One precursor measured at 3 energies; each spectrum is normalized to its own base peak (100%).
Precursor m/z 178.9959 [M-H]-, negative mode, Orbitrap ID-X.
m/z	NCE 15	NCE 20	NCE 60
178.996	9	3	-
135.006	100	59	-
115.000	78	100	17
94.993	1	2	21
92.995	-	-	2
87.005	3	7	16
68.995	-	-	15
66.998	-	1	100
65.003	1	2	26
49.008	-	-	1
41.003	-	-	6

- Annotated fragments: 135.006 C5H2F3O-, 115.000 C5HF2O-, 94.993 C5FO-, 87.005 C4HF2-, 68.995 CF3-, 65.003 C4HO-
- Anyone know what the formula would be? C6H3F3O3
- Structure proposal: O=C(O)c1ccc(C(F)(F)F)o1
